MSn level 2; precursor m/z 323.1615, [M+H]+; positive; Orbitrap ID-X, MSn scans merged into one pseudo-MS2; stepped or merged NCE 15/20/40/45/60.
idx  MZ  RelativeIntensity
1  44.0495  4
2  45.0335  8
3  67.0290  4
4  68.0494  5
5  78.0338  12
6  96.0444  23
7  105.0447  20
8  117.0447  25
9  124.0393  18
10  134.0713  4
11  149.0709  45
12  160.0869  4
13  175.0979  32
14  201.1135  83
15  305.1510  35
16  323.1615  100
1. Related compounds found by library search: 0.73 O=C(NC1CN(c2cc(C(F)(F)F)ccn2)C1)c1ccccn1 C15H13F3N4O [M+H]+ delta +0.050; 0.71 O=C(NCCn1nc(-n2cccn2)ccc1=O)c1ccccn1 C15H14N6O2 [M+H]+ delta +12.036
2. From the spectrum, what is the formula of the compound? C17H18N6O
3. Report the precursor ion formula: C17H19N6O+
4. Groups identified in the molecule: amide, pyridine, pyrimidine
5. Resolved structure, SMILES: Cc1nc(NCCNC(=O)c2ccccn2)cc(-n2cccc2)n1
